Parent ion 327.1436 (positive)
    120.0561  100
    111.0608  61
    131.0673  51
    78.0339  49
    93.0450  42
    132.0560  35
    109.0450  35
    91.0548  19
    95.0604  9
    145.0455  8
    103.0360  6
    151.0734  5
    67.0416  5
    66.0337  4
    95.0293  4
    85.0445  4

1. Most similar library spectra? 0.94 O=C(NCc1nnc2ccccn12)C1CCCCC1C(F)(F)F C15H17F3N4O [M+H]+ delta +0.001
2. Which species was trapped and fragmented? [M+H]+
3. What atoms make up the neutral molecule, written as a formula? C15H17F3N4O
4. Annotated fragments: 145.0455 C7H7F2O+; 132.0560 C7H6N3+; 131.0673 C7H9F2+; 120.0561 C6H6N3+; 111.0608 C7H8F+; 109.0450 C7H6F+; 91.0548 C7H7+; 78.0339 C5H4N+
5. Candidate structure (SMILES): O=C(NCc1nnc2ccccn12)C1CCCC(C(F)(F)F)C1
6. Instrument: Bruker timsTOF Pro 2
7. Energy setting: 60 eV
8. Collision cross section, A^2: 175.4
